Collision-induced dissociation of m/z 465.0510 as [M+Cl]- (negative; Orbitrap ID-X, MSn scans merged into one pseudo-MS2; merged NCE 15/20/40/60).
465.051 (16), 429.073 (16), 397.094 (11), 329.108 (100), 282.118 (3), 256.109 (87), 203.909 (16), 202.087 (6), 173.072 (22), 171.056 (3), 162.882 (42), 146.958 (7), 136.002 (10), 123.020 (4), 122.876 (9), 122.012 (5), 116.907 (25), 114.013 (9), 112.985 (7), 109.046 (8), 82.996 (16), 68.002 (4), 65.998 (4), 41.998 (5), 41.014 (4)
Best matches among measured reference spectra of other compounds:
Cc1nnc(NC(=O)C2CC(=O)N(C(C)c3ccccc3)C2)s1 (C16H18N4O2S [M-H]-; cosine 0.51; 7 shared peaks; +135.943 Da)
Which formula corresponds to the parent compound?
C21H19FN2O3S2
Give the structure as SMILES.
N1(S(=O)(=O)c2cccs2)CCCc2ccc(NC(=O)Cc3ccc(F)cc3)cc21
